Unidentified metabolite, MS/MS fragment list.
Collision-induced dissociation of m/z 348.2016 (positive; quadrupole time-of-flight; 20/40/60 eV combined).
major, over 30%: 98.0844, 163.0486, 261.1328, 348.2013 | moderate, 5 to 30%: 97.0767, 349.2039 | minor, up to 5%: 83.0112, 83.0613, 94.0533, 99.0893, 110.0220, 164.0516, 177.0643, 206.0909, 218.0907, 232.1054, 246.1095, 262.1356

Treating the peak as [M+H]+ leaves a neutral of 348.2016 - 1.0073 = 347.1943 Da.
Of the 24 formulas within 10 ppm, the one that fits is C15H24F3N5O (+3.0 ppm, RDBE 5).
Breaking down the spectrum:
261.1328 C11H16F3N4+, loss of C4H9NO
218.0907 C9H11F3N3+, loss of C6H14N2O
163.0486 C6H6F3N2+, loss of C9H19N3O
98.0844 C5H10N2+, loss of C10H15F3N3O
97.0767 C5H9N2+, loss of C10H16F3N3O
83.0613 C4H7N2+, loss of C11H18F3N3O
Record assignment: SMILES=CCCNC(=O)CN1CCN(Cc2ccn(CC(F)(F)F)n2)CC1; formula=C15H24F3N5O
